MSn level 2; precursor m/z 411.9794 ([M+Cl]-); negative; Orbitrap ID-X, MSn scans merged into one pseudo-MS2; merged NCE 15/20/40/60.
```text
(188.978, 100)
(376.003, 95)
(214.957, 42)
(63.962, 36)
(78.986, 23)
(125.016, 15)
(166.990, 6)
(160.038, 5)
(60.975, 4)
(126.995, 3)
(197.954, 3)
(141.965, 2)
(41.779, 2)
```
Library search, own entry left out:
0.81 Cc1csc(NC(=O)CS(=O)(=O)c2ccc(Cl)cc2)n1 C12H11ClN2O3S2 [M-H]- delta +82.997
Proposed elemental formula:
C15H11ClF3NO3S
Which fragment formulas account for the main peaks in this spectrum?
376.003 C15H10ClF3NO3S-, 214.957 C8H4ClO3S-, 188.978 C7H6ClO2S-, 160.038 C7H5F3N-, 78.986 CH3O2S-, 63.962 O2S-, 60.975 CHOS-
Structure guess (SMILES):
O=C(CS(=O)(=O)c1ccc(Cl)cc1)Nc1ccc(C(F)(F)F)cc1
